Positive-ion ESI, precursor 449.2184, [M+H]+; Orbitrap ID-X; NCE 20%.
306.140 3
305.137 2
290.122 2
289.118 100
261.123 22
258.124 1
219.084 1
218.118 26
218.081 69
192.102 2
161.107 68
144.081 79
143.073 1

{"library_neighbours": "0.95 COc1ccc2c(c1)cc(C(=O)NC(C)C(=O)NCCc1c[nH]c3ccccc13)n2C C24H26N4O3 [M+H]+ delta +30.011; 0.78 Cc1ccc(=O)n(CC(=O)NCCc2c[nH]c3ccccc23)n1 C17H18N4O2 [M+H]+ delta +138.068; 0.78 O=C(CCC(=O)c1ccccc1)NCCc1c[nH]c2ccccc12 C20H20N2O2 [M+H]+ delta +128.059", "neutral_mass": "448.2111", "candidate_formulas": "C25H28N4O4 (+0.2 ppm), C17H38ClN2O7P (+1.4 ppm), C15H34FN4O8P (+2.9 ppm), C17H32F4N4O3S (-4.5 ppm); 83 CHNOPSFCl formulas within 5 ppm", "formula": "C25H28N4O4", "groups": "amide; methoxy; benzene ring; indole", "smiles": "COc1ccc(OC)c2c1cc(C(=O)NC(C)C(=O)NCCc1c[nH]c3ccccc13)n2C"}
